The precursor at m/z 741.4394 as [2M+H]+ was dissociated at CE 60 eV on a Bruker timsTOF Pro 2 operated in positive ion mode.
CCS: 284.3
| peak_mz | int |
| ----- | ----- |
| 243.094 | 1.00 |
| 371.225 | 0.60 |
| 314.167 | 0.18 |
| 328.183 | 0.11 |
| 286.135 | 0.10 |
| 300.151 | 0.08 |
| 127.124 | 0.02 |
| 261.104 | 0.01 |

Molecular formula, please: C21H27FN4O
Compound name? 4-ethyl-1-[1-(2-fluoro-5-methylphenyl)-1H,4H,5H,6H-cyclopenta[c]pyrazole-3-carbonyl]-2-methylpiperazine
SMILES: CCN1CCN(C(=O)c2nn(-c3cc(C)ccc3F)c3c2CCC3)C(C)C1
